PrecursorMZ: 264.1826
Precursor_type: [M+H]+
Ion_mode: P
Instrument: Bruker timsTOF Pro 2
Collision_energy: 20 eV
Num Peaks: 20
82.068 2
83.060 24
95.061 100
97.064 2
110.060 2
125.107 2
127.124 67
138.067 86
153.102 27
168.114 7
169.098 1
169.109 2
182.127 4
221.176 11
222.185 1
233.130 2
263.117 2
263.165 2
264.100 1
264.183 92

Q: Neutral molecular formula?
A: C13H21N5O
Q: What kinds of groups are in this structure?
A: tertiary amine, urea, pyrrolidine, imidazole
Q: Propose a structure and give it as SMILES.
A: CN1CC2CN(C(=O)NCc3cncn3C)CC2C1
